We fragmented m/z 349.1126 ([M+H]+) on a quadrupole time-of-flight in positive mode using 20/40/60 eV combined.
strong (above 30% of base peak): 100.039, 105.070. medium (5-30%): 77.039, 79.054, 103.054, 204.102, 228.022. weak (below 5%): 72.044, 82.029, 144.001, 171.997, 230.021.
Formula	C18H18ClFN2O2
Groups	amide, benzene ring, aryl fluoride, aryl chloride
Smiles	CC(NC(=O)CCC(=O)Nc1cccc(Cl)c1F)c1ccccc1
